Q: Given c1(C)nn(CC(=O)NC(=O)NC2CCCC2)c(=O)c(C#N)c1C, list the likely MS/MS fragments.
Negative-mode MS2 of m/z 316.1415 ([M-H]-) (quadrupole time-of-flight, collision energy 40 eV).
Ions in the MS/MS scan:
# INTENSE (>30%)
205.0733 [C9H9N4O2-], 119.0253 [C6H3N2O-], 147.0195, 143.0489
# MODERATE (5-30%)
147.0429, 162.0671 [C8H8N3O-], 117.0453 [C7H5N2-], 187.0629 [C9H7N4O-], 133.0410 [C7H5N2O-], 118.0294 [C7H4NO-], 134.0485, 132.0326, 98.0120
# FAINT (<5%)
92.0145, 146.0361 [C7H4N3O-], 97.0042 [C3HN2O2-], 148.0506 [C7H6N3O-], 99.0196 [C3H3N2O2-], 160.0525 [C8H6N3O-], 178.0620 [C8H8N3O2-]
Ion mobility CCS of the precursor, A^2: 183.0
